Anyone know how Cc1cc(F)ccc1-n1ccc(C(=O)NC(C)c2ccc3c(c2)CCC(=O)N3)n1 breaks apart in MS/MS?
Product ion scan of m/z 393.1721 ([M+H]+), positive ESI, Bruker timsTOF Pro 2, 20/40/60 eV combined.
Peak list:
ions = [(118.065, 2, "C8H8N+"), (132.081, 5, "C9H10N+"), (146.061, 3, "C9H8NO+"), (146.096, 5, "C10H12N+"), (174.092, 100), (203.063, 7, "C11H8FN2O+")]
CCS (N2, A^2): 294.3
